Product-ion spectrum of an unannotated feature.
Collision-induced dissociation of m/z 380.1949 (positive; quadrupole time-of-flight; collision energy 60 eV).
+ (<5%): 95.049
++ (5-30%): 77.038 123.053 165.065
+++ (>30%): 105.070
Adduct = [M+Na]+
Precursor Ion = C20H27N3NaO3+
Formula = C20H27N3O3
Rdbe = 9
Smiles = Cc1ccc(Cn2nc(C)c(C(=O)NCCC(=O)OC(C)C)c2C)cc1
